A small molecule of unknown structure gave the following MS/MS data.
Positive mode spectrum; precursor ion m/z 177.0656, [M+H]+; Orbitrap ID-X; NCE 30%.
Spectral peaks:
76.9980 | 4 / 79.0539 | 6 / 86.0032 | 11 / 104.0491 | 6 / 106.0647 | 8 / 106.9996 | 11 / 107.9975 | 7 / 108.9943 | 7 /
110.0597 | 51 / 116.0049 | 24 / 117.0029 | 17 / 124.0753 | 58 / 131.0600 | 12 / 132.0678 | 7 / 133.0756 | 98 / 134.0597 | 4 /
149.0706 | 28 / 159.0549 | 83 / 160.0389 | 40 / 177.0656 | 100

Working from [M+H]+: M = 177.0656 - 1.0073 = 176.0583 Da.
2 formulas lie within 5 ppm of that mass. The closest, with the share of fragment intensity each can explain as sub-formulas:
C9H8N2O2 -1.4 ppm, 74%
C4H9ClN6 +3.4 ppm, 0%
C4H9ClN6 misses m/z 133.0756; C9H8N2O2 gets it as C8H9N2+.
Fragment-based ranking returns C9H8N2O2; error = -1.4 ppm, RDBE = 7.
Main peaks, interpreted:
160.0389 C9H6NO2+, loss of ammonia (H3N)
159.0549 C9H7N2O+, loss of water (H2O)
149.0706 C8H9N2O+, loss of carbon monoxide (CO)
133.0756 C8H9N2+, loss of carbon dioxide (CO2)
131.0600 C8H7N2+, loss of formic acid (or H2O + CO) (CH2O2)
Likely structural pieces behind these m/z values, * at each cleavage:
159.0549 *C(=O)c1cnn2ccc(C)cc12
133.0756 *c1cnn2ccc(C)cc12
131.0600 *c1cnn2ccc(C)cc12
The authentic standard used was 5-methylpyrazolo[1,5-a]pyridine-3-carboxylic acid, C9H8N2O2, SMILES Cc1ccn2ncc(C(=O)O)c2c1.
